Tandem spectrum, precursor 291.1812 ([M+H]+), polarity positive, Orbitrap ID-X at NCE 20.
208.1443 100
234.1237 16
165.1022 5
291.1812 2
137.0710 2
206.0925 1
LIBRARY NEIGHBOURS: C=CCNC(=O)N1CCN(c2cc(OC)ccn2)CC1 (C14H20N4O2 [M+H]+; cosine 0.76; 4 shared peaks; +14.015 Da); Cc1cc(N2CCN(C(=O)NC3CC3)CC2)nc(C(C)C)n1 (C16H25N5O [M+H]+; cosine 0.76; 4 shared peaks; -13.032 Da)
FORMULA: C15H22N4O2
SMILES: CCOc1cccc(N2CCN(C(=O)NC3CC3)CC2)n1
